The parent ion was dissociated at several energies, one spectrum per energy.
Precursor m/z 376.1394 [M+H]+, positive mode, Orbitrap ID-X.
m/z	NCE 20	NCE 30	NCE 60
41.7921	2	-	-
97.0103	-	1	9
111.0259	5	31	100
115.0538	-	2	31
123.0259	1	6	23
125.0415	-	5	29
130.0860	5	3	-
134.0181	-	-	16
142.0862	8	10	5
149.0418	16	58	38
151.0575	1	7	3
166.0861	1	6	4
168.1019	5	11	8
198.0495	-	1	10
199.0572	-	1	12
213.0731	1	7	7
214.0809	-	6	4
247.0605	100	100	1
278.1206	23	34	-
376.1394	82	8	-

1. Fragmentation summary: 278.1206 C15H20NO2S+, 247.0605 C14H15S2+, 149.0418 C9H9S+, 142.0862 C7H12NO2+, 134.0181 C8H6S+, 125.0415 C7H9S+, 123.0259 C7H7S+
2. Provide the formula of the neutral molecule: C20H25NO2S2
3. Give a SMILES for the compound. c1csc(C(=CCCN2CCCC(C(=O)O)C2)c2sccc2C)c1C
4. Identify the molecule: tiagabine
